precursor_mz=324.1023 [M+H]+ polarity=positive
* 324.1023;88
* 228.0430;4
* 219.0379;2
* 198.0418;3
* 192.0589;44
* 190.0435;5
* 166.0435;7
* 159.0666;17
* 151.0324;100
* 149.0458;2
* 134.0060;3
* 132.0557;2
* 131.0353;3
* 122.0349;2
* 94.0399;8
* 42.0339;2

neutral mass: 323.0953
formula: C15H13N7S
fragments: 192.0589 C9H10N3S+; 190.0435 C9H8N3S+; 166.0435 C7H8N3S+; 159.0666 C8H7N4+; 131.0353 C6H3N4+; 94.0399 C4H4N3+
rdbe: 13
smiles: CN(c1ncnc2ccsc12)C1CN(c2nccnc2C#N)C1
instrument: Orbitrap ID-X
collision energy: NCE 20/45/60 merged
